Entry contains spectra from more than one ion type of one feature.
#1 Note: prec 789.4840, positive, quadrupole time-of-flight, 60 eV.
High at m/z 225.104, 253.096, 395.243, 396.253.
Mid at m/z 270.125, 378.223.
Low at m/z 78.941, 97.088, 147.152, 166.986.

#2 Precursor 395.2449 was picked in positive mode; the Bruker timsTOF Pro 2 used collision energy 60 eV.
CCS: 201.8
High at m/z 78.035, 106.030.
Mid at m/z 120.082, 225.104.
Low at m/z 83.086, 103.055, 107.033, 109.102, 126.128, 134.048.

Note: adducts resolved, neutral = 394.2384 from 789.4840 as [2M+H]+, 394.2376 from 395.2449 as [M+H]+.
Assigned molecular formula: C23H30N4O2. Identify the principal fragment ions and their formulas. from the [M+H]+ precursor, 225.104 C14H13N2O+, 120.082 C8H10N+, 109.102 C8H13+, 106.030 C6H4NO+, 78.035 C5H4N+. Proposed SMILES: NCC(NC(=O)C(Cc1ccccc1)NC(=O)c1cccnc1)C1CCCCC1.
